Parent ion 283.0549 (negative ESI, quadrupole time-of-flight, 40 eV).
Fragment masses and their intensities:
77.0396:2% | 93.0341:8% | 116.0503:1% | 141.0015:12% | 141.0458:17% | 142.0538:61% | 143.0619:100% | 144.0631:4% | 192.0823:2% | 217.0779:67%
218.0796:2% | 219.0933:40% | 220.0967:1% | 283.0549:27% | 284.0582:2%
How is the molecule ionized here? [M-H]-. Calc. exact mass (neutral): 284.0619. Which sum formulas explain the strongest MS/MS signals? 143.0619 C9H7N2-; 142.0538 C9H6N2-; 141.0458 C9H5N2-. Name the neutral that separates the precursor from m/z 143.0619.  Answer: C6H4O2S. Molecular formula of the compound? C15H12N2O2S. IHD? 11. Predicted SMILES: O=S(=O)(Nc1ccc2ncccc2c1)c1ccccc1.
